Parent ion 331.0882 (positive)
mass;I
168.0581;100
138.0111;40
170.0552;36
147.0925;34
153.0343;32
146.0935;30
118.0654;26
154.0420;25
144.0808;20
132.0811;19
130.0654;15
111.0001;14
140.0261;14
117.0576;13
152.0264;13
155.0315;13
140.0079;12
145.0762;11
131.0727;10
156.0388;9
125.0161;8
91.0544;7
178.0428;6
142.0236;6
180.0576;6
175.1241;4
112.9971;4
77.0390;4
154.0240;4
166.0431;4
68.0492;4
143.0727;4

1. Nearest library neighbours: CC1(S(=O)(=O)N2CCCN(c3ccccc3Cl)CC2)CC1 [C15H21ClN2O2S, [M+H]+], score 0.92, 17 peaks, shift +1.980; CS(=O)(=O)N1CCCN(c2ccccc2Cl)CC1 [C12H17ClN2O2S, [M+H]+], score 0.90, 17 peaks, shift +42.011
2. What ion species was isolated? [M+H]+
3. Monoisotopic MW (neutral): 330.0805
4. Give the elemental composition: C14H19ClN2O3S
5. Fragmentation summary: 168.0581 C9H11ClN+, 154.0420 C8H9ClN+, 147.0925 C9H11N2+, 138.0111 C7H5ClN+, 118.0654 C8H8N+
6. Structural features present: aniline nitrogen, sulfonamide, benzene ring, aryl chloride
7. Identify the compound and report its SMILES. O=S(=O)(C1COC1)N1CCCN(c2ccccc2Cl)CC1
8. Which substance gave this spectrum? 1-(2-chlorophenyl)-4-(oxetane-3-sulfonyl)-1,4-diazepane
9. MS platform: Bruker timsTOF Pro 2
10. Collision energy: 60 eV
11. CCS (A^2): 167.6
